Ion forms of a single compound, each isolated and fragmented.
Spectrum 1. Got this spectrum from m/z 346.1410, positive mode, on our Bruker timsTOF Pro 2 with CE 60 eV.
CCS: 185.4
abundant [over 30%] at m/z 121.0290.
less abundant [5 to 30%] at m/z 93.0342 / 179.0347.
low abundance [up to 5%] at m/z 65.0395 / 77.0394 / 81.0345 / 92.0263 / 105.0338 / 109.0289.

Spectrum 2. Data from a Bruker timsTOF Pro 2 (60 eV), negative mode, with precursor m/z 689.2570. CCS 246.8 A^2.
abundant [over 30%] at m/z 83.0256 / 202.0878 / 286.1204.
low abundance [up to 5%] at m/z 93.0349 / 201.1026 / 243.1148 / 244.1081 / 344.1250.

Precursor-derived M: 345.1337 from 346.1410 as [M+H]+; 345.1321 from 689.2570 as [2M-H]-.
Candidate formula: C17H19N3O5. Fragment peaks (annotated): from the [M+H]+ precursor, 179.0347 C9H7O4+; 121.0290 C7H5O2+; 93.0342 C6H5O+; 92.0263 C4H2N3+; 77.0394 C6H5+. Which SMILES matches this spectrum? C1CCC(NC(=O)c2ccc(OCC(=O)O)cc2)(c2noc(C)n2)C1.
